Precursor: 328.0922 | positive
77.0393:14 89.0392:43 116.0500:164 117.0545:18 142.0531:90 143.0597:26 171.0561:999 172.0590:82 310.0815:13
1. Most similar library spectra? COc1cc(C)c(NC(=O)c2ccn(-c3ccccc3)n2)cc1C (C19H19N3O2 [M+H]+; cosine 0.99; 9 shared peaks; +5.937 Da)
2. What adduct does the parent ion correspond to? [M+H]+
3. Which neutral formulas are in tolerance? C17H14FN3OS (+2.3 ppm), C8H18Cl2F3N5O (+2.7 ppm), C9H19ClN5O4P (-4.3 ppm), C17H17N3S2 (-4.5 ppm), C11H14ClF4N5 (-7.5 ppm); 67 CHNOPSFCl formulas within 10 ppm
4. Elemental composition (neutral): C17H14FN3OS
5. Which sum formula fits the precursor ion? C17H15FN3OS+
6. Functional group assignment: amide; thioether; benzene ring; pyrazole; aryl fluoride
7. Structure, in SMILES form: CSc1ccc(NC(=O)c2ccn(-c3ccccc3)n2)cc1F
8. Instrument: Bruker timsTOF Pro 2
9. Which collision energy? 20/40/60 eV combined
10. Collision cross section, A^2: 263.6
